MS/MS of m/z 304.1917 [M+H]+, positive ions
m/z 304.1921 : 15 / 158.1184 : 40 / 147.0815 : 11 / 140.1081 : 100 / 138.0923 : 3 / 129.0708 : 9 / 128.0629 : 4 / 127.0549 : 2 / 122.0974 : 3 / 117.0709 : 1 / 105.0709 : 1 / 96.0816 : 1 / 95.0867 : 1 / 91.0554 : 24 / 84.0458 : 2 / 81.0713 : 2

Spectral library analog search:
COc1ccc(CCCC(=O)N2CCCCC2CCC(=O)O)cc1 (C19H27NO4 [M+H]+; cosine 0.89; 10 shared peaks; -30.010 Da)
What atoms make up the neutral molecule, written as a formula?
C18H25NO3
What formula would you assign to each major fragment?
158.1184 C8H16NO2+, 147.0815 C10H11O+, 140.1081 C8H14NO+, 129.0708 C10H9+, 91.0554 C7H7+
Loss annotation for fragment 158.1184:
C10H10O
Which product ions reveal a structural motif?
91.0554 = benzyl/tropylium
Resolved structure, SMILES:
O=C(O)CCC1CCCCN1C(=O)CCCc1ccccc1
Which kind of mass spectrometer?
Bruker timsTOF Pro 2
Collision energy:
stepped 20/40/60 eV
Collision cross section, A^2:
169.9
